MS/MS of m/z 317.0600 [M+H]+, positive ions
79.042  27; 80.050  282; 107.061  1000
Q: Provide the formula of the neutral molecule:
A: C15H12N2O4S
Q: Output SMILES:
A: O=c1ccc2cc(S(=O)(=O)NCc3ccncc3)ccc2o1
Q: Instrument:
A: Bruker timsTOF Pro 2
Q: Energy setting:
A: 40 eV
Q: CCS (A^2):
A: 180.6
